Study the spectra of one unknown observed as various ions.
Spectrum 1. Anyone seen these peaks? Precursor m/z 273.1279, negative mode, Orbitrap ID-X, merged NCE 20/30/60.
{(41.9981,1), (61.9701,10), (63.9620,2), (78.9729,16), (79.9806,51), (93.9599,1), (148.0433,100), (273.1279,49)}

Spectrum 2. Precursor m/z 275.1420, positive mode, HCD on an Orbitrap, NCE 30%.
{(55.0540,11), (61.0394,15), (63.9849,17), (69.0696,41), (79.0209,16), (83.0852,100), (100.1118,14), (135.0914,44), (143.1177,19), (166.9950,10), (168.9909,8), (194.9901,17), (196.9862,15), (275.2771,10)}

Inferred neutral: 274.1352 from 273.1279 as [M-H]-; 274.1347 from 275.1420 as [M+H]+
Q: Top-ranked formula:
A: C12H22N2O3S
Q: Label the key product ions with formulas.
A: from the [M-H]- precursor, 148.0433 C5H10NO2S-, 79.9806 H2NO2S-, 78.9729 HNO2S-, 61.9701 NOS-
Q: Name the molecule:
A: 1-(cyclopentanesulfonyl)-3-(cyclopentylmethyl)urea
Q: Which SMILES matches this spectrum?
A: O=C(NCC1CCCC1)NS(=O)(=O)C1CCCC1
